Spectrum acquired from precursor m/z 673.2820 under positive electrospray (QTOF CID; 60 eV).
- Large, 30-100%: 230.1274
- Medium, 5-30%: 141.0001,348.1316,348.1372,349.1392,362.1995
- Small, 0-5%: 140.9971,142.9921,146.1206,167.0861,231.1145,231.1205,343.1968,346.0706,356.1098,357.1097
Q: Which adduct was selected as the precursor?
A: [2M+Na]+
Q: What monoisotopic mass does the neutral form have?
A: 325.1460
Q: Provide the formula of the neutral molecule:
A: C15H23N3O3S
Q: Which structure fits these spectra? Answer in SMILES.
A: c1c(C2CC2)nn(C2CCS(=O)(=O)C2)c1NC(=O)CC(C)C
